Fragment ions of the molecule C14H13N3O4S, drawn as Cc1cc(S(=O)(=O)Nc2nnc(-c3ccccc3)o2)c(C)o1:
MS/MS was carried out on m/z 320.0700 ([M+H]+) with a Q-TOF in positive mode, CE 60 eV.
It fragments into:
[161.058:16; 119.061:18 (C7H7N2+); 118.053:33 (C7H6N2+); 117.001:42 (C4H5O2S+); 115.052:14; 111.045:100; 110.060:12; 105.034:10; 103.042:34; 95.051:38 (C6H7O+); 91.042:33; 85.029:6; 82.066:6; 77.039:72 (C6H5+); 67.055:7 (C5H7+); 65.039:18 (C5H5+)]
CCS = 173.2
